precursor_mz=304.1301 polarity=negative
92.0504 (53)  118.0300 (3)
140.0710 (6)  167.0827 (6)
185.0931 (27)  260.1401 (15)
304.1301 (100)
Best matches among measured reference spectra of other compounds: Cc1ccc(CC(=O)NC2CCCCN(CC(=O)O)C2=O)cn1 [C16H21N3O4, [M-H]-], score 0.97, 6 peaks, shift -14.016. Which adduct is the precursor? [M-H]-. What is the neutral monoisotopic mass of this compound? 305.1376. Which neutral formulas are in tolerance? C15H19N3O4 (-0.6 ppm), C10H20ClN7O2 (+2.2 ppm), C16H20FN3S (+3.9 ppm), C14H22F2NO2P (+5.7 ppm); 27 CHNOPSFCl formulas within 10 ppm. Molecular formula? C15H19N3O4. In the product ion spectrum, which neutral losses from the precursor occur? CO2 (carbon dioxide) to 260.1401. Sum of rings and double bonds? 8. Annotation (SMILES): O=C(O)CN1CCCCC(NC(=O)Cc2cccnc2)C1=O. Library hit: 2-{2-oxo-3-[2-(pyridin-3-yl)acetamido]azepan-1-yl}acetic acid. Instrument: Bruker timsTOF Pro 2. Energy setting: 20/40/60 eV combined. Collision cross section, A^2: 172.3.
